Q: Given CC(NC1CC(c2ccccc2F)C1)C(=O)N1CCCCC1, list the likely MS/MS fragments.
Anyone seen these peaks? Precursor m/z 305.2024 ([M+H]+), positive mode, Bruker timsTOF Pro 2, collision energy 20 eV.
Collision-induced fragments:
192.119	1.000
305.203	0.458
149.077	0.086
86.097	0.083
Ion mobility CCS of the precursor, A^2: 177.4
